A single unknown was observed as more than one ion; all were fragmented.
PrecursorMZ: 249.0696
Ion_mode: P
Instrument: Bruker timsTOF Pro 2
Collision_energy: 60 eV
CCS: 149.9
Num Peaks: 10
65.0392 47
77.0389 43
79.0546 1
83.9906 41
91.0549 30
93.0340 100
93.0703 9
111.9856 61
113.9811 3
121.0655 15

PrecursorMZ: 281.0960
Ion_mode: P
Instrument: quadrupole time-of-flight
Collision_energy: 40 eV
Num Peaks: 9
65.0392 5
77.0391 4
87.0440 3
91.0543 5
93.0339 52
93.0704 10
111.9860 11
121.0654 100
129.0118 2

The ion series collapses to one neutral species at 280.0885 from 249.0696 as [M+H-CH3OH]+, 280.0887 from 281.0960 as [M+H]+.
Question: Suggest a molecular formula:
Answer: C13H16N2O3S
Question: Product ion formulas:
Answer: from the [M+H]+ precursor, 121.0654 C8H9O+, 111.9860 C4H2NOS+, 93.0704 C7H9+, 93.0339 C6H5O+, 65.0392 C5H5+
Question: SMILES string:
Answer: COC(=O)C1C2CCC(C2)C1NC(=O)c1cscn1
Question: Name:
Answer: methyl 3-(1,3-thiazole-4-amido)bicyclo[2.2.1]heptane-2-carboxylate
